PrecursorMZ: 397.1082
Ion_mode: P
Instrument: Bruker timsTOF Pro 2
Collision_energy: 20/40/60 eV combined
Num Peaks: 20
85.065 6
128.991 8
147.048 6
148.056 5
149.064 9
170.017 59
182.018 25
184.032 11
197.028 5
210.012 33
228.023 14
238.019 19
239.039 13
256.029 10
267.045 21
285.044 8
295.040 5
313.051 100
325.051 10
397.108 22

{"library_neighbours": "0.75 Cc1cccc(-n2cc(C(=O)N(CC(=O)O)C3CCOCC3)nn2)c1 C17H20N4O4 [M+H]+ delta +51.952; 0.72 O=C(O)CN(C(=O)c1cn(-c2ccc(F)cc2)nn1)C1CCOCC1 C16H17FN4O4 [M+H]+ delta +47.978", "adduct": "[M+H]+", "candidate_formulas": "C17H18ClFN4O4 (+2.2 ppm), C10H14F6N6O4 (+7.2 ppm), C18H21FN2O3S2 (+8.0 ppm), C14H20Cl2F2N6O (-8.7 ppm), C12H21N4O9P (-9.3 ppm); 202 CHNOPSFCl formulas within 10 ppm", "formula": "C17H18ClFN4O4", "groups": "carboxylic acid; amide; benzene ring; aryl fluoride; aryl chloride", "smiles": "Cc1c(C(=O)N(CC(=O)O)C2CCOCC2)nnn1-c1ccc(F)c(Cl)c1"}
